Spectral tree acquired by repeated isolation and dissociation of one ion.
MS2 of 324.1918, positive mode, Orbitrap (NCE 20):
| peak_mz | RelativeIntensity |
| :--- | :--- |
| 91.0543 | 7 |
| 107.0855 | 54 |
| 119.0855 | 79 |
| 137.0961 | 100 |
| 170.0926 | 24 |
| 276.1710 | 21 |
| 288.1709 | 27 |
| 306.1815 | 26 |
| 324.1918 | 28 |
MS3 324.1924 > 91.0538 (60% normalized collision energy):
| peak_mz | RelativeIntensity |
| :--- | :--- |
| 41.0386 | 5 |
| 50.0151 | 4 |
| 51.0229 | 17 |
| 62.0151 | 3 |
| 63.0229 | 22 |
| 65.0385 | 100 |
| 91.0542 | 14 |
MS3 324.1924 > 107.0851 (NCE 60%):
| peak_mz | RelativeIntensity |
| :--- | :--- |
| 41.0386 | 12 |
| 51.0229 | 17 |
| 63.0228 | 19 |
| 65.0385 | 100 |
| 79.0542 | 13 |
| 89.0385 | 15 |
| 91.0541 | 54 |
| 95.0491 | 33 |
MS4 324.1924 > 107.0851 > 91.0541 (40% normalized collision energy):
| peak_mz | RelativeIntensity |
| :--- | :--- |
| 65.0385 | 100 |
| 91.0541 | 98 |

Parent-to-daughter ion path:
C16H26N3O4+ -(C9H19N3O4)-> C7H7+
C16H26N3O4+ -(C8H15N3O4)-> C8H11+ -(CH4)-> C7H7+
Question: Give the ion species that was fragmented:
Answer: [M+H]+
Question: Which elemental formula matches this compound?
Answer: C16H25N3O4
Question: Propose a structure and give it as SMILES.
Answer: CC(C)(C)c1nnc(C(=O)NCC2CCC3(CCOCC3)O2)o1
